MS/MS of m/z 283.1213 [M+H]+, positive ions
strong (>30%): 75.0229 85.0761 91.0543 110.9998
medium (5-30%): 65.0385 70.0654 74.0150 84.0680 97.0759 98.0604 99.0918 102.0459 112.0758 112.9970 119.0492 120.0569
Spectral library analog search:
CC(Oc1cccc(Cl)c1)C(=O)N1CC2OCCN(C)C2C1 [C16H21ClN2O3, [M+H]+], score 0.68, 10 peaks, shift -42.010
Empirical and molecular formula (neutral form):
C14H19ClN2O2
SMILES:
CC1CN(C(=O)C(C)Oc2ccccc2Cl)CCN1
Can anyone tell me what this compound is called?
2-(2-chlorophenoxy)-1-(3-methylpiperazin-1-yl)propan-1-one
Which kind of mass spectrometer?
Bruker timsTOF Pro 2
Energy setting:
60 eV
CCS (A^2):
161.3
